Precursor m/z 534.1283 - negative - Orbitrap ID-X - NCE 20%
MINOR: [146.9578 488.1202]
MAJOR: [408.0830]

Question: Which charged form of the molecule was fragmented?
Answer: [M+HCOO]-
Question: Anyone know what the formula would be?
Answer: C25H23N5O2S2
Question: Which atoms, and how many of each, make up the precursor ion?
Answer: C26H24N5O4S2-
Question: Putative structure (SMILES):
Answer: N#Cc1ccc2c(c1)CN(S(=O)(=O)c1cccs1)C(Cc1ccccc1)CN2Cc1cnc[nH]1
